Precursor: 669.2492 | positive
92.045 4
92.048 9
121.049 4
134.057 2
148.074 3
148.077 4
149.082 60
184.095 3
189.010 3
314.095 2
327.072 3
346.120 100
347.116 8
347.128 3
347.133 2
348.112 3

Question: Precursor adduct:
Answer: [2M+Na]+
Question: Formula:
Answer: C15H21N3O3S
Question: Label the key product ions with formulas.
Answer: 346.120 C15H21N3NaO3S+; 189.010 C7H6N2NaOS+; 148.074 C7H11NNaO+; 92.048 C4H7NNa+
Question: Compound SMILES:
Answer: O(C)N(C)C(=O)c1cccnc1SC(C)C(=O)N1CCCC1
Question: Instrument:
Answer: Bruker timsTOF Pro 2
Question: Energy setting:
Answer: 60 eV
Question: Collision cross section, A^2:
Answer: 246.8
